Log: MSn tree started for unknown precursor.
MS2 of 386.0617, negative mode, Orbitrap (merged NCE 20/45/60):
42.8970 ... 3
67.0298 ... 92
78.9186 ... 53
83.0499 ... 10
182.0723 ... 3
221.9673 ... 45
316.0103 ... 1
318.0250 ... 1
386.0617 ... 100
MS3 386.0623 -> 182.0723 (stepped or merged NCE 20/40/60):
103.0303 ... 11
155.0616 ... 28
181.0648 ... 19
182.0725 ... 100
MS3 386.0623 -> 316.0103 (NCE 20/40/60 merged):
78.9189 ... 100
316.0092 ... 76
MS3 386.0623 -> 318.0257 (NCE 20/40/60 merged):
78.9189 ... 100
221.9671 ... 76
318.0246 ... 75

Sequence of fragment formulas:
C17H17BrN5O- -(C6H9BrN2O)-> C11H8N3-
C17H17BrN5O- -(C3H4N2)-> C14H13BrN3O-
1. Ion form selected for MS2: [M-H]-
2. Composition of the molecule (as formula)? C17H18BrN5O
3. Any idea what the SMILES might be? n1(CC2CC(O)C(Nc3nccc4c(Br)cncc34)C2)ccnc1
